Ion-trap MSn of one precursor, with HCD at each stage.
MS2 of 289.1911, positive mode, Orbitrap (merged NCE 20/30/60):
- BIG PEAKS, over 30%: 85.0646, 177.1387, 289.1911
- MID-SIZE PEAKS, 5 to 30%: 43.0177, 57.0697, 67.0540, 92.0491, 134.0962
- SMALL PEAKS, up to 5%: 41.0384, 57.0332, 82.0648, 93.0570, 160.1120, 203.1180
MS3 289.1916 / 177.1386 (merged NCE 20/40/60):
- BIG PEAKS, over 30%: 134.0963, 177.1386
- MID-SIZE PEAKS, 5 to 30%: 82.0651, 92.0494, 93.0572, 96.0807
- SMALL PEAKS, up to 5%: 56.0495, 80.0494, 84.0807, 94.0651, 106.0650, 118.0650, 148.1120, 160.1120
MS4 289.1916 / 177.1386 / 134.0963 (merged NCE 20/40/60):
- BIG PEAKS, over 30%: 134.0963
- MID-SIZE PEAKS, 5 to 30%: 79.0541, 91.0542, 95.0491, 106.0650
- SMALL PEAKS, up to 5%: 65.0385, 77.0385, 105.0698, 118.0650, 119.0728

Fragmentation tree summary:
C17H25N2O2+, minus C6H8O2 gives C11H17N2+, minus C2H5N gives C9H12N+
{"adduct": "[M+H]+", "formula": "C17H24N2O2", "smiles": "O=C(C1CCCCO1)N1CCC(Cc2cccnc2)CC1"}
